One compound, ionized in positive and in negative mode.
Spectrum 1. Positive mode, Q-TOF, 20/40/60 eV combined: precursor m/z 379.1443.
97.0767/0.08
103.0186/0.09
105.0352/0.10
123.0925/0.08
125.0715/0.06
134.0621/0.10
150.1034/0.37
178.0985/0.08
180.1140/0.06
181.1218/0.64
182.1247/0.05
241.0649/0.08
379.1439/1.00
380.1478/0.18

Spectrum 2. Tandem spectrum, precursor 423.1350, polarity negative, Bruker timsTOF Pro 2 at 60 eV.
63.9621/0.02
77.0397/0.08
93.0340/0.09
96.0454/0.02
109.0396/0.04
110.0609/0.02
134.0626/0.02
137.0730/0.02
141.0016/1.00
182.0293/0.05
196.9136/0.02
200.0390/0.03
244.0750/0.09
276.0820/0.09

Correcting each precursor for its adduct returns 378.1370 from 379.1443 as [M+H]+; 378.1368 from 423.1350 as [M+HCOO]-.
1. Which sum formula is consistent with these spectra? C17H22N4O4S
2. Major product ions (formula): from the [M+HCOO]- precursor, 276.0820 C13H14N3O2S-; 244.0750 C9H14N3O3S-; 182.0293 C8H8NO2S-; 141.0016 C6H5O2S-; 77.0397 C6H5-
3. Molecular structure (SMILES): CCn1cc(C2CN(S(=O)(=O)c3ccc(C(=O)NC)cc3)CCO2)cn1
